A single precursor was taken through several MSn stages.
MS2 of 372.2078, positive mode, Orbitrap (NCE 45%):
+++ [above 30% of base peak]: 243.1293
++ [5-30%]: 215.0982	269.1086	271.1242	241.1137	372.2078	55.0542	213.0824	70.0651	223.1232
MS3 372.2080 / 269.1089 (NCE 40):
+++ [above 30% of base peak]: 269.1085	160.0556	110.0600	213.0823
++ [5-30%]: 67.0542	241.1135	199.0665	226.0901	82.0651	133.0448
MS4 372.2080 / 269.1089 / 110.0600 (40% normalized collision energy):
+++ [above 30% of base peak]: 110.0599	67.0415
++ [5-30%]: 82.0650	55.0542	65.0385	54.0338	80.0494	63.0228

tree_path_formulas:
C21H27FN3O2+, minus C5H13NO gives C16H14FN2O+, minus C10H6FN gives C6H8NO+
Question: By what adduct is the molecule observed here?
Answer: [M+H]+
Question: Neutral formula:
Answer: C21H26FN3O2
Question: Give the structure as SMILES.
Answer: COCc1cc(N2CCCC(C(=O)NCC3CC3)C2)c2cc(F)ccc2n1
